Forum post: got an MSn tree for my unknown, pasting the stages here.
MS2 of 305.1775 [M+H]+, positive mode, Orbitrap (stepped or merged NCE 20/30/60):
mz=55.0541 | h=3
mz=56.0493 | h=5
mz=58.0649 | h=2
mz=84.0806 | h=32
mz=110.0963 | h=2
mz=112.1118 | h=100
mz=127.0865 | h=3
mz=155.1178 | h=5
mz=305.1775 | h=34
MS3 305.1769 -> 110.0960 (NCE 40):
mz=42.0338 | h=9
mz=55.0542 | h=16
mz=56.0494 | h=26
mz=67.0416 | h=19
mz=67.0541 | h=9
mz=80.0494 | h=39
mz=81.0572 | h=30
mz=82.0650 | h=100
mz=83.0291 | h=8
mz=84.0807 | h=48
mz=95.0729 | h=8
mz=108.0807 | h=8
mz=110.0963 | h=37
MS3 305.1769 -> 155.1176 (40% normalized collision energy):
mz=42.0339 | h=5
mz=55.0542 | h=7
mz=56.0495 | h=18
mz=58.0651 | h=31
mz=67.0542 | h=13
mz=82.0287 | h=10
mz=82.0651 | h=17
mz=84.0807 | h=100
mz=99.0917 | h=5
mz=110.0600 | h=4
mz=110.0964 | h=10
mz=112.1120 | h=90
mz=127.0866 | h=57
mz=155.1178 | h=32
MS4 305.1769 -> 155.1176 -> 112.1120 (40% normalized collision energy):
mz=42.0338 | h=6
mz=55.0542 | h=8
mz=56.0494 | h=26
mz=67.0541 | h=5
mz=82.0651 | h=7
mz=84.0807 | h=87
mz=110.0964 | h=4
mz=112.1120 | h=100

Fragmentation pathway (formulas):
C16H22FN4O+ -(C9H10FN3O)-> C7H12N+
Formula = C16H21FN4O
Smiles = CCN1CCCC1CNc1nnc(Cc2ccccc2F)o1
